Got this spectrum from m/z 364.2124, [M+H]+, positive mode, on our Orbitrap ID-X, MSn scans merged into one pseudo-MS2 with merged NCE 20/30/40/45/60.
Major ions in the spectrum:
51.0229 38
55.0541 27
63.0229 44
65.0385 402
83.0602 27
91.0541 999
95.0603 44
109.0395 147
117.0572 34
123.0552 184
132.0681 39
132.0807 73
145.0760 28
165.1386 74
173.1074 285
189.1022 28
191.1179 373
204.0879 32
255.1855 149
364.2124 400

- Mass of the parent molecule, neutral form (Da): 363.2059
- Which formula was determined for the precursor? C21H26N5O+
- Which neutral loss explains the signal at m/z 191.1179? C10H11N3
- Candidate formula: C21H25N5O
- What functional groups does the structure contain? amide, benzene ring, pyrazole
- Top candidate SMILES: Cn1cc(C(=O)Nc2cnn(Cc3ccccc3)c2)c(C2CCCCC2)n1
